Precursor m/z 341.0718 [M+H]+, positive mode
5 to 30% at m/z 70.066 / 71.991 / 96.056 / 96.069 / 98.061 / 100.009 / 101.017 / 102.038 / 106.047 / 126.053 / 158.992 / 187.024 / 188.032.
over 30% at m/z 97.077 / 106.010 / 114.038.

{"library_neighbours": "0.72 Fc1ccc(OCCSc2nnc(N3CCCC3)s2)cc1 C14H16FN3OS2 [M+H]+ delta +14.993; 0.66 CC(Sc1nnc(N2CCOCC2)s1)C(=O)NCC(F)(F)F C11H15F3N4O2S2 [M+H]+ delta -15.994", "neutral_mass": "340.0639", "formula": "C11H15F3N4OS2", "diagnostic_ions": "70.066 = pyrrolinium (proline/pyrrolidine immonium)", "smiles": "N1(c2nnc(SC(C)C(=O)NCC(F)(F)F)s2)CCCC1", "instrument": "Bruker timsTOF Pro 2", "collision_energy": "60 eV", "ccs": "172.5"}
